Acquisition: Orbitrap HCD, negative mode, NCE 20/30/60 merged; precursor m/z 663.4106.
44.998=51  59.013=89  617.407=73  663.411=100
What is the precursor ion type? [M+HCOO]-
Assigned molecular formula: C36H58O8
Tentative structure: OC1C(C)OC(OC2CCC3(C)C(CCC4(C)C3C=CC35OCC6(CCC(C)(C)CC63)C(O)CC45C)C2(C)CO)C(O)C1O
Which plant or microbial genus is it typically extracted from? Bupleurum
